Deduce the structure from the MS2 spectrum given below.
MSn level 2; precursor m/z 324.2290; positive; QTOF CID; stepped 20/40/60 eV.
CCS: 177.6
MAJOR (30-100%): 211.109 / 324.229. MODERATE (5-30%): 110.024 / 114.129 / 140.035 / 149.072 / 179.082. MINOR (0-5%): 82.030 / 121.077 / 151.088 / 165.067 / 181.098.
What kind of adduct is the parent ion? [M+H]+. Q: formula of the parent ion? C17H30N3O3+. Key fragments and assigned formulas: 211.109 C10H15N2O3+, 179.082 C9H11N2O2+, 114.129 C7H16N+. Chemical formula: C17H29N3O3. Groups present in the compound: amide, methoxy, tertiary amine, piperidine. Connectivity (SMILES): CCC1CCCN(C(C)(C)CNC(=O)c2conc2COC)C1.
